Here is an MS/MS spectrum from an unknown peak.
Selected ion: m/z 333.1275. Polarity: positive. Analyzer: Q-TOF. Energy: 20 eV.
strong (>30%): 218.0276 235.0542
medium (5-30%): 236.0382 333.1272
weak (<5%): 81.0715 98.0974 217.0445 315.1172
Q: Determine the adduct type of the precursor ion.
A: [M+H]+
Q: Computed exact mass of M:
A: 332.1195
Q: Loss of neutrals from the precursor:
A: H2O (water) to 315.1172
Q: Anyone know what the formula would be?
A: C17H20N2O3S
Q: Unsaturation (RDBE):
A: 9
Q: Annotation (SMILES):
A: COc1ccccc1-c1nc(C(=O)NC2(CO)CCCC2)cs1
Q: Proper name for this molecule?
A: N-[1-(hydroxymethyl)cyclopentyl]-2-(2-methoxyphenyl)-1,3-thiazole-4-carboxamide
